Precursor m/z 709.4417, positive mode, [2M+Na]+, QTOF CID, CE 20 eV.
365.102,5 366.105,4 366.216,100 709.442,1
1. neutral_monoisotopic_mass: 343.2260
2. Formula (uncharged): C20H29N3O2
